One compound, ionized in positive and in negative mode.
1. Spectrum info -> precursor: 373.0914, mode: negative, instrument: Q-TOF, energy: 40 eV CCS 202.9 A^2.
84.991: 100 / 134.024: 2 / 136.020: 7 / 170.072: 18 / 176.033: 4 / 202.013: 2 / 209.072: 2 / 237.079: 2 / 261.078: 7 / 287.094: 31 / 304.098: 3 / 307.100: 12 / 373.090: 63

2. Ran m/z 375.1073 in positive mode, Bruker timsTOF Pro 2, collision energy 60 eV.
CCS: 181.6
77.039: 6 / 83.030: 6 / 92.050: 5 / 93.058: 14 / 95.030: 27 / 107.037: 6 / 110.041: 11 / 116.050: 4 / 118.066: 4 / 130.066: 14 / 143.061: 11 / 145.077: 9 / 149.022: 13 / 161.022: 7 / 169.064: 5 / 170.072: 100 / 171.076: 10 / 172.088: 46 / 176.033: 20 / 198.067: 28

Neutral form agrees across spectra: 374.0987 from 373.0914 as [M-H]-, 374.1000 from 375.1073 as [M+H]+.
{"formula": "C18H13F3N4O2", "fragments": "from the [M-H]- precursor, 307.100 C17H12FN4O-, 176.033 C7H5F3NO-, 170.072 C10H8N3-, 136.020 C7H3FNO-, 84.991 CF3O-", "smiles": "O=C(Nc1cccc(OC(F)(F)F)c1)c1ccc(Nc2ncccn2)cc1", "name": "4-[(pyrimidin-2-yl)amino]-N-[3-(trifluoromethoxy)phenyl]benzamide"}
